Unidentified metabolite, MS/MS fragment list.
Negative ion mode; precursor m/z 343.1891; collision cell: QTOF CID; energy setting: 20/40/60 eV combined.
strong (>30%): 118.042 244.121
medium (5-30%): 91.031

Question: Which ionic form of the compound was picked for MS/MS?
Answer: [M-H]-
Question: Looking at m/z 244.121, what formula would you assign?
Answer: C12H14N5O-
Question: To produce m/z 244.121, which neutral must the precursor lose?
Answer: C5H9NO
Question: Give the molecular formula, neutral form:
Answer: C17H24N6O2
Question: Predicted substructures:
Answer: amide, urea, pyridine, piperidine
Question: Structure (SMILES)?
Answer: C1CN(C(=O)NC(C)(C)C)CCC1NC(=O)c1ccc2nncn2c1
Question: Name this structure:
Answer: N-tert-butyl-4-{[1,2,4]triazolo[4,3-a]pyridine-6-amido}piperidine-1-carboxamide
